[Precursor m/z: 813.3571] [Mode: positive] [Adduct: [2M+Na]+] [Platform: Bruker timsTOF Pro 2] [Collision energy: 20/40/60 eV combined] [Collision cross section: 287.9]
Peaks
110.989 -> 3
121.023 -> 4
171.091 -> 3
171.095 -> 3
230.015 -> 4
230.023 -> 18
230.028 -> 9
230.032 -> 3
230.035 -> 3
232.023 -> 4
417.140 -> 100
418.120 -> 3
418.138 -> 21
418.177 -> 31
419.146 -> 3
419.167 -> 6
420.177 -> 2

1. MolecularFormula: C22H25N3O4
2. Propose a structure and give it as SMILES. COc1ccc(C(CC(=O)Nc2ccc3c(c2)CCN3C(C)=O)NC(C)=O)cc1
3. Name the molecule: N-(1-acetyl-2,3-dihydro-1H-indol-5-yl)-3-acetamido-3-(4-methoxyphenyl)propanamide
